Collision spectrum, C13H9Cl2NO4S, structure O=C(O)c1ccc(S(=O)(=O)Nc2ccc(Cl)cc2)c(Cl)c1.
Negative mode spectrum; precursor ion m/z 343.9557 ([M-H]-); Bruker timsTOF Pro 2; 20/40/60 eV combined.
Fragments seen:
125.0031[47] 126.0108[43] [C6H5ClN-] 164.0503[80] 200.0270[181] 236.0037[261] 279.9933[330] 299.9651[39] [C12H8Cl2NO2S-] 343.9556[999] [C13H8Cl2NO4S-]
